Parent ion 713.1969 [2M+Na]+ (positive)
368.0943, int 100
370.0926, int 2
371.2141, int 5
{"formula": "C18H19NO4S", "rdbe": "10", "instrument": "Bruker timsTOF Pro 2", "collision_energy": "20/40/60 eV combined", "ccs": "241.6"}
